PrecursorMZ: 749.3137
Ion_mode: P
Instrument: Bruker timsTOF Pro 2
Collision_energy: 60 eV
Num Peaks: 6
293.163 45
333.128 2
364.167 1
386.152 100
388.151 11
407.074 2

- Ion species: [2M+Na]+
- Which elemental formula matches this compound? C18H25N3O3S
- Note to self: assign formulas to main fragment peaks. 293.163 C17H22N2NaO+
- Can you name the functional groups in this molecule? amide, sulfonamide, benzene ring, piperidine
- Deduced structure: CNS(=O)(=O)N1CCC(C(=O)N2CC3CCC2c2ccccc23)CC1
